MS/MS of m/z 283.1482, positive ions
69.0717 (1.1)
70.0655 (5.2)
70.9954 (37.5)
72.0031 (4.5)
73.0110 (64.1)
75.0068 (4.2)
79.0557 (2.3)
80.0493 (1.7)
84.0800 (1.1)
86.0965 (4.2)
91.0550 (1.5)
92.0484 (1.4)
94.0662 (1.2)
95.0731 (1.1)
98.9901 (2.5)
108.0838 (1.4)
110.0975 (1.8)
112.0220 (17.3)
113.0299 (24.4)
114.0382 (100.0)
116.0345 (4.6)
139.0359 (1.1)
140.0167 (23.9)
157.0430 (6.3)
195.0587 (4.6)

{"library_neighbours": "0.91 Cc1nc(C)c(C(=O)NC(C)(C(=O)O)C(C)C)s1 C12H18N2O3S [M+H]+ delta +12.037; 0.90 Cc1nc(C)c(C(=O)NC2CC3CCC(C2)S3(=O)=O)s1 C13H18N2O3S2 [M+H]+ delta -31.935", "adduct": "[M+H]+", "formula": "C14H22N2O2S", "precursor_ion": "C14H23N2O2S+", "smiles": "C(=O)(NC1CC(C)(C)OC1(C)C)c1sc(C)nc1C", "instrument": "Bruker timsTOF Pro 2", "collision_energy": "60 eV", "ccs": "172.8"}
